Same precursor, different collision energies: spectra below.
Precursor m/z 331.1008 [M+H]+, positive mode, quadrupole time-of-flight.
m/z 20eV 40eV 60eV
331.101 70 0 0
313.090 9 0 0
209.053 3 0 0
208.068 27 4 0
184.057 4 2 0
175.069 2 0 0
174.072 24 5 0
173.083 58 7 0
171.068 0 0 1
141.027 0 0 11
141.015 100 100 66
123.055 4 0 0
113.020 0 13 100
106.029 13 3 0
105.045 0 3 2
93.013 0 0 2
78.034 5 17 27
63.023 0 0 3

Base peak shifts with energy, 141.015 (C7H3F2O+) first, then 113.020 (C6H3F2+) at the top of the ramp.
FRAGMENTS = 208.068 C10H8F2N3+, 173.083 C9H9N4+, 141.015 C7H3F2O+, 113.020 C6H3F2+, 78.034 C5H4N+
FORMULA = C16H12F2N4O2
SMILES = O=C(NCCc1noc(-c2ccccn2)n1)c1cccc(F)c1F
NAME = 2,3-difluoro-N-{2-[5-(pyridin-2-yl)-1,2,4-oxadiazol-3-yl]ethyl}benzamide
